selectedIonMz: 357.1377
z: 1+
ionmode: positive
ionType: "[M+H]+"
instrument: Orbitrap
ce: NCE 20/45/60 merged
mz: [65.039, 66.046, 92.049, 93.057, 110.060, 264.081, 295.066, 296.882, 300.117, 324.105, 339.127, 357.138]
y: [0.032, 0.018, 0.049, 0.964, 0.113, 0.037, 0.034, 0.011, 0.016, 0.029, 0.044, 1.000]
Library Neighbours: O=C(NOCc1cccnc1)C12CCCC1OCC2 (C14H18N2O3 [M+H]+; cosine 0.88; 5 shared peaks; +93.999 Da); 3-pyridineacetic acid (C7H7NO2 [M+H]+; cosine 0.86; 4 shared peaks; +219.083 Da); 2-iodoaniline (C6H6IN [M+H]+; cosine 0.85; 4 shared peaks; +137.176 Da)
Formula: C18H20N4O2S
Precursor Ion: C18H21N4O2S+
Neutral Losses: H2O (water) to 339.127
Rdbe: 11
Smiles: CCCc1cnc2c(c1SCc1ccccn1)c(=O)n(C)c(=O)n2C
